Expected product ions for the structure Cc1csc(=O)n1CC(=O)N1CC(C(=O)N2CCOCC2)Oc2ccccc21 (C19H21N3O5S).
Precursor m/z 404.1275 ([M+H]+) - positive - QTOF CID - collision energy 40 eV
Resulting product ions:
> 73.0108; 5
> 100.0220; 38 <C4H6NS+>
> 102.0177; 2
> 128.0171; 100 <C5H6NOS+>
> 130.0129; 5
> 156.0123; 28 <C6H6NO2S+>
CCS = 183.3
